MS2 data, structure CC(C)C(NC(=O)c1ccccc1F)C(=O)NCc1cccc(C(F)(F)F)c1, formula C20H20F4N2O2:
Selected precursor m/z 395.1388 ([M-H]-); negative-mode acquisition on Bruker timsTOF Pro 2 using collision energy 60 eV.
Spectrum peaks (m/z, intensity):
-----
	75.025: 34 <C6H3->
	83.050: 2 <C5H7O->
	95.030: 38 <C6H4F->
	97.005: 100
	125.036: 16
	131.038: 3 <C8H5NO->
	145.026: 55 <C7H4F3->
	158.061: 2 <C10H8NO->
	158.064: 4
	159.044: 4
	256.046: 8 <C11H7F3N2O2->
-----
CCS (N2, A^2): 191.1
